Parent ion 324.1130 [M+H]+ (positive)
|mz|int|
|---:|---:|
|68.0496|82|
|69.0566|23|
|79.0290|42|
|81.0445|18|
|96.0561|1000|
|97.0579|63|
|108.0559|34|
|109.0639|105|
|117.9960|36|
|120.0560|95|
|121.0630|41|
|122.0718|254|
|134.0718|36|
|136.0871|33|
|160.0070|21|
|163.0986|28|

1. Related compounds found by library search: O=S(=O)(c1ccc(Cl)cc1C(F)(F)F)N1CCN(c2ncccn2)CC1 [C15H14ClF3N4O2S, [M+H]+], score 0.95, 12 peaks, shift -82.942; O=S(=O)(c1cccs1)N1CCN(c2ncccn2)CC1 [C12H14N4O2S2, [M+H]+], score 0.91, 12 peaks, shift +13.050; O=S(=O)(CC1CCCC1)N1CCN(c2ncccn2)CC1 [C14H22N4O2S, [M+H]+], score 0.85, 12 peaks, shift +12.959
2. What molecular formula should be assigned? C13H17N5O3S
3. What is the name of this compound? 2-{4-[(3,5-dimethyl-1,2-oxazol-4-yl)sulfonyl]piperazin-1-yl}pyrimidine
4. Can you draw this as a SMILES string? o1nc(C)c(S(=O)(=O)N2CCN(c3ncccn3)CC2)c1C
5. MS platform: Bruker timsTOF Pro 2
6. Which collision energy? 40 eV
7. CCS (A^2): 168.7
